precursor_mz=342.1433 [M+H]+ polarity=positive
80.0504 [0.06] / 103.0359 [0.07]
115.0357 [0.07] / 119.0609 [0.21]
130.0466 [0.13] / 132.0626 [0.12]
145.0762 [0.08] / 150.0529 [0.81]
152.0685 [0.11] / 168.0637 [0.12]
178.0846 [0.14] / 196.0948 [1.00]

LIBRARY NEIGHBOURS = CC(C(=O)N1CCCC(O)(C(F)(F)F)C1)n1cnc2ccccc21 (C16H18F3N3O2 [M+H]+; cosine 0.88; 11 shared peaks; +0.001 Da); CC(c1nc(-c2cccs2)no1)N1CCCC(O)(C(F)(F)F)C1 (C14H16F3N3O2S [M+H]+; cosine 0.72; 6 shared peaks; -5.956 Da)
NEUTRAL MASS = 341.1351
CANDIDATE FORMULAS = C13H19F4N3O3 (-0.7 ppm), C12H20N7O3P (-1.5 ppm), C13H20ClN7O2 (-2.0 ppm), C11H24N3O7P (+2.5 ppm), C16H18F3N3O2 (+2.7 ppm); 57 CHNOPSFCl formulas within 10 ppm
FORMULA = C16H18F3N3O2
PRECURSOR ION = C16H19F3N3O2+
FRAGMENTS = 196.0948 C8H13F3NO+, 178.0846 C8H11F3N+, 168.0637 C6H9F3NO+, 152.0685 C6H9F3N+, 150.0529 C6H7F3N+, 132.0626 C6H8F2N+, 130.0466 C6H6F2N+, 119.0609 C7H7N2+
RDBE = 8
SMILES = CC(C(=O)N1CCC(O)(C(F)(F)F)CC1)n1cnc2ccccc21
INSTRUMENT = Bruker timsTOF Pro 2
COLLISION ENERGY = 60 eV
CCS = 177.4
